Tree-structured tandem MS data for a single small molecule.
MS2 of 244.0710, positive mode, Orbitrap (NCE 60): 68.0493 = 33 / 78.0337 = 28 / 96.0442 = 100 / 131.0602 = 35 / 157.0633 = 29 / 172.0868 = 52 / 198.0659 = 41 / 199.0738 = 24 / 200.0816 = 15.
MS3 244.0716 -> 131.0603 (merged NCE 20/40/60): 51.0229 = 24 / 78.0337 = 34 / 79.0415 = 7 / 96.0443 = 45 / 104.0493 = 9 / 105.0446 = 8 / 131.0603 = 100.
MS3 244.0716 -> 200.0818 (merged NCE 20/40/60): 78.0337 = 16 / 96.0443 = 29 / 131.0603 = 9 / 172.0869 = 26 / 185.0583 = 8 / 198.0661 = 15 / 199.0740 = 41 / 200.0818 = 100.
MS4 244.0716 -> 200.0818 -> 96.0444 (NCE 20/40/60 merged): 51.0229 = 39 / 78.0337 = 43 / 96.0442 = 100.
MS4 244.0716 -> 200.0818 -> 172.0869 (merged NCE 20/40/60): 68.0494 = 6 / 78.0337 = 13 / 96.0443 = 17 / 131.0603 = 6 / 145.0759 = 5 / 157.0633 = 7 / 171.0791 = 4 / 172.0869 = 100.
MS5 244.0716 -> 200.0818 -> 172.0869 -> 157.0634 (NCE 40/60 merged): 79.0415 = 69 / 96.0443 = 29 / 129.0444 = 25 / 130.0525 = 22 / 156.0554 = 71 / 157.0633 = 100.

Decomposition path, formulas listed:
C12H10N3O3+ -(CO2)-> C11H10N3O+ -(CO)-> C10H10N3+ -(CH3)-> C9H7N3+
1. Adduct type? [M+H]+
2. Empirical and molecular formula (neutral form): C12H9N3O3
3. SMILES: Cn1c(C(=O)O)cc2c(=O)n3ccccc3nc21
